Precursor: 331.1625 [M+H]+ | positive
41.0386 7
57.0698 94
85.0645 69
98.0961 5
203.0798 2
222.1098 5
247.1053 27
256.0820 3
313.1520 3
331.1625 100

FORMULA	C16H21F3N2O2
FRAGMENTS	313.1520 C16H20F3N2O+, 247.1053 C11H14F3N2O+, 85.0645 C5H9O+, 57.0698 C4H9+, 41.0386 C3H5+
NEUTRAL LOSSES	H2O (water) to 313.1520
DIAGNOSTIC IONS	57.0698 = butyl cation
SMILES	CC(C)CC(=O)Nc1cc(C(F)(F)F)ccc1N1CCOCC1
INSTRUMENT	Orbitrap ID-X
COLLISION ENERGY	stepped or merged NCE 20/30/60
